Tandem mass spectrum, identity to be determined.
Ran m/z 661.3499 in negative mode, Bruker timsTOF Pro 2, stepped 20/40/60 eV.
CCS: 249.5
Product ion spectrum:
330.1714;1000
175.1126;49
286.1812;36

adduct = [2M-H]-
neutral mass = 331.1784
precursor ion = C38H49N2O8-
fragments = 330.1714 C19H24NO4-, 286.1812 C18H24NO2-, 175.1126 C12H15O-
formula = C19H25NO4
rdbe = 8
groups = carboxylic acid; amide; methoxy; benzene ring; pyrrolidine
smiles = COc1cccc(C2(C(=O)N3CCC(C)(C(=O)O)C3)CCCC2)c1
